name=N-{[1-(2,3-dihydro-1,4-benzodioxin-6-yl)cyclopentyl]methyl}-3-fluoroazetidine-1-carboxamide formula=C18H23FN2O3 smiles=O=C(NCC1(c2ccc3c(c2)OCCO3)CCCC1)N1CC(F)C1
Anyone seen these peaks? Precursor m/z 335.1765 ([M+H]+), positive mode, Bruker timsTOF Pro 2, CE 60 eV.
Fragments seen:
below 5%: 119.0621,175.0757. 5-30%: 76.0563,77.0391,79.0550,81.0704,91.0547,93.0702,102.0353,103.0546,105.0339,121.0651,131.0496. above 30% of base peak: 123.0444,149.0599.
